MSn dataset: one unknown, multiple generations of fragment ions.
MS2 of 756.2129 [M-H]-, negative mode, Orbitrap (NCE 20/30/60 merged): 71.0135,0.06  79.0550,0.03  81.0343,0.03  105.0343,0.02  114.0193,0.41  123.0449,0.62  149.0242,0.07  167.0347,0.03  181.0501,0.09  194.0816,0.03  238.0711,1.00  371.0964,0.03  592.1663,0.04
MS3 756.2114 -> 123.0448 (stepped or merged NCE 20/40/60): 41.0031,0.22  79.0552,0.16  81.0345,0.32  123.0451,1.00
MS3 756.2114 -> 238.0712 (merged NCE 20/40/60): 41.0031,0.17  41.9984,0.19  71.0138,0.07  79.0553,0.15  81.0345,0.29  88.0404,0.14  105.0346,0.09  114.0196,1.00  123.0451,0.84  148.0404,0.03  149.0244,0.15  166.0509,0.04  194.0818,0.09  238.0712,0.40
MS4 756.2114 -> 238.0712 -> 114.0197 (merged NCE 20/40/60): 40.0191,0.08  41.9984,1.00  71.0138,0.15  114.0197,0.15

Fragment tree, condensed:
C36H38NO17- -(C29H31NO15)-> C7H7O2-
C36H38NO17- -(C25H26O12)-> C11H12NO5- -(C7H8O2)-> C4H4NO3-
FORMULA	C36H39NO17
SMILES	COc1cc(C)c(C(=O)Oc2cc(C)c(C(=O)Oc3cc(C)c(C(=O)NC(C)C(=O)O)c(O)c3)c(OC3OC(CO)C(O)C(O)C3OC(C)=O)c2)c(O)c1
NAME	Amidepsine I
